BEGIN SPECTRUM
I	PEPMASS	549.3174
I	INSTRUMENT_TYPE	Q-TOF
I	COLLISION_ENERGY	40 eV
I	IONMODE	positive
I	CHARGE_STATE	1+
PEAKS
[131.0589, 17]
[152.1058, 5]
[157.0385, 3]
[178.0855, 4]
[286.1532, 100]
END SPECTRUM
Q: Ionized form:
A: [2M+Na]+
Q: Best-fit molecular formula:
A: C14H21N3O2
Q: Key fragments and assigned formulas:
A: 286.1532 C14H21N3NaO2+; 152.1058 C7H15NNaO+; 131.0589 C6H8N2Na+
Q: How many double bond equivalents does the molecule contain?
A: 6
Q: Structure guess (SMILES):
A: COC1CCCCC1NC(=O)NCc1ccccn1
Q: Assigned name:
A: 3-[(1S,2S)-2-methoxycyclohexyl]-1-[(pyridin-2-yl)methyl]urea
